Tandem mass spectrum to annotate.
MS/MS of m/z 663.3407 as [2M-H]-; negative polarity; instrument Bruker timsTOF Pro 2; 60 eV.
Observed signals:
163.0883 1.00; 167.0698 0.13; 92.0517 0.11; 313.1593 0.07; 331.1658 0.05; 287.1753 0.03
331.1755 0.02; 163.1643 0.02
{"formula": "C18H24N2O4", "smiles": "CCNC(=O)c1ccc(NC(=O)CC2(C(=O)O)CCCCC2)cc1"}
